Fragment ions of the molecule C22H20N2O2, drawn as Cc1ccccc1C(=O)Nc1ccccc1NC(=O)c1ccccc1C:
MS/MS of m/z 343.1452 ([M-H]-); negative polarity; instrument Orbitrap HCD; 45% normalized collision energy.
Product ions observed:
# large [30-100%]
207.092 [C14H11N2-]	133.040 [C7H5N2O-]	251.082 [C15H11N2O2-]	343.145 [C22H19N2O2-]	225.103 [C14H13N2O-]
# medium [5-30%]
135.045	233.072 [C15H9N2O-]	91.055 [C7H7-]	41.998 [CNO-]	134.061 [C8H8NO-]
